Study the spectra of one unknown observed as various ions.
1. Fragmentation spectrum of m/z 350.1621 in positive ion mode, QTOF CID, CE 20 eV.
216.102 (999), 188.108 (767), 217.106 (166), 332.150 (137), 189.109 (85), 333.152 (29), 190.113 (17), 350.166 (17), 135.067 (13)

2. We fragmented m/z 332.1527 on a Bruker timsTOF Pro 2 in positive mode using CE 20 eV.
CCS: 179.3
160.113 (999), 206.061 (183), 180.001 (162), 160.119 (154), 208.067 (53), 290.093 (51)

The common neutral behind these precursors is 349.1548 from 350.1621 as [M+H]+, 349.1560 from 332.1527 as [M+H-H2O]+.
formula: C19H19N5O2
fragments: from the [M+H]+ precursor, 332.150 C19H18N5O+; 216.102 C13H14NO2+; 188.108 C12H14NO+
smiles: O=C(Nc1ccnc2ccnn12)C(c1ccccc1)N1CCCCC1=O
